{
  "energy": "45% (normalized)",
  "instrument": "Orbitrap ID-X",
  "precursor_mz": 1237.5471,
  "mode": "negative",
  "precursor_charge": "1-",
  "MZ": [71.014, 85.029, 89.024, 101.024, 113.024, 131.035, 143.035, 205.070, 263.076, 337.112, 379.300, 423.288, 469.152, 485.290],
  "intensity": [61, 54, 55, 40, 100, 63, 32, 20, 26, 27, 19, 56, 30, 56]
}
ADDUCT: [M-H]-
FORMULA: C57H90O29
DIAGNOSTIC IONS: 113.024 = hexuronic-acid or hexose ring fragment
NP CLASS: Terpenoids > Triterpenoids > Oleanane triterpenoids
SMILES: CC1OC(OC2C(OC(=O)C34CCC(C)(C)CC3C3=CCC5C6(C)CC(O)C(OC7OC(CO)C(O)C(O)C7O)C(CO)(C(=O)O)C6CCC5(C)C3(C)CC4O)OCC(O)C2O)C(O)C(O)C1OC1OCC(O)C(OC2OCC(O)(CO)C2O)C1O
NAME: Platyconic acid A
REPORTED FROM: Platycodon grandiflorus
